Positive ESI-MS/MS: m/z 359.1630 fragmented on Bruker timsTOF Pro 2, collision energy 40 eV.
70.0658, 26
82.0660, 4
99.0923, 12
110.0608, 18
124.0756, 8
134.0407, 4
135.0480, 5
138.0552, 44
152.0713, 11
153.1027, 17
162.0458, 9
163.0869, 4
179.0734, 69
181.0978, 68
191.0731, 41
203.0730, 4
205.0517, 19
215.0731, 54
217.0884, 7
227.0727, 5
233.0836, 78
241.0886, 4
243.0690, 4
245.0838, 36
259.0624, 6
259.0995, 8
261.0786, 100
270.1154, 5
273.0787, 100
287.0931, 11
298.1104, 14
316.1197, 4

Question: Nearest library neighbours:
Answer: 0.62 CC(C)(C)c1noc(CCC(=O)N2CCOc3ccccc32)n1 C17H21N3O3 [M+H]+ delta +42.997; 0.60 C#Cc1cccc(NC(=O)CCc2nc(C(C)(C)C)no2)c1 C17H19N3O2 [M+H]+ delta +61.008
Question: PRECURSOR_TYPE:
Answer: [M+H]+
Question: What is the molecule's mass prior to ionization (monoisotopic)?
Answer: 358.1554
Question: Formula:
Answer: C17H19FN6O2
Question: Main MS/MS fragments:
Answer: 273.0787 C13H10FN4O2+; 261.0786 C12H10FN4O2+; 233.0836 C11H10FN4O+
Question: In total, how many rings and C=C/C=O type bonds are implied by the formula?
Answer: 11
Question: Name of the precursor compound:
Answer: N-[1-(3-fluoropyridin-2-yl)-1H-pyrazol-3-yl]-1-(1-methylazetidin-3-yl)-5-oxopyrrolidine-3-carboxamide
Question: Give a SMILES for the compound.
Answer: CN1CC(N2CC(C(=O)Nc3ccn(-c4ncccc4F)n3)CC2=O)C1
